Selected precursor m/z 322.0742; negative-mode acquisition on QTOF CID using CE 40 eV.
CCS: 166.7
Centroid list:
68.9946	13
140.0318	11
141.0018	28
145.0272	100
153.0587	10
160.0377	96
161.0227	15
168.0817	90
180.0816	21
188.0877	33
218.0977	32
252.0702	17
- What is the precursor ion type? [M-H]-
- Fragment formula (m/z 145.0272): C7H4F3-
- Proposed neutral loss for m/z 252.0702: CHF3
- Write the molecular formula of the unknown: C13H16F3NO3S
- RDB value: 5
- Which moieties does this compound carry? sulfonamide; benzene ring; trifluoromethyl
- Structure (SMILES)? O=S(=O)(NCC1CCOCC1)c1ccccc1C(F)(F)F
